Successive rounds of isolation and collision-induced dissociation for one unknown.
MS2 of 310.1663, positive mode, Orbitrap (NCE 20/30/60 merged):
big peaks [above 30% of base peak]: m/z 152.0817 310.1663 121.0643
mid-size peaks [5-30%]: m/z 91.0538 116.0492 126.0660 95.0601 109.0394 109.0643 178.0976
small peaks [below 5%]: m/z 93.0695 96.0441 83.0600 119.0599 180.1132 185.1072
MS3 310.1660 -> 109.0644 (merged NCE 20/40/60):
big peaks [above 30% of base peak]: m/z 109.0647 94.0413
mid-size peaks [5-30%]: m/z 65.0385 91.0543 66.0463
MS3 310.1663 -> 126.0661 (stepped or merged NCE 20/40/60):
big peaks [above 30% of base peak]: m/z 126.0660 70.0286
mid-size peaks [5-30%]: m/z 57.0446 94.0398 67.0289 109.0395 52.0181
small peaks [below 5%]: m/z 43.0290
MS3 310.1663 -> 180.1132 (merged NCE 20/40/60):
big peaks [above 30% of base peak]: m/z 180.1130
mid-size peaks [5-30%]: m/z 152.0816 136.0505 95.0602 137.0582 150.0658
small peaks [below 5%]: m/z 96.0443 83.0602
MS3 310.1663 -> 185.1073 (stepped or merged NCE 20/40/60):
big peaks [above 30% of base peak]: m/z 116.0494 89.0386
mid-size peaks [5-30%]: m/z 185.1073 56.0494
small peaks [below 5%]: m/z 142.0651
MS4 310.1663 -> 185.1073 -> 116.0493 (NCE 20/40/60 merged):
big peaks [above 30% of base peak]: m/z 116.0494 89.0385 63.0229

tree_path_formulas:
C17H20N5O+ -(C12H12N2)-> C5H8N3O+
C17H20N5O+ -(C8H6N2)-> C9H14N3O+
C17H20N5O+ -(C5H7N3O)-> C12H13N2+ -(C4H7N)-> C8H6N+
adduct	[M+H]+
formula	C17H19N5O
smiles	COc1ccnc(N2CCN(Cc3ccc(C#N)cc3)CC2)n1
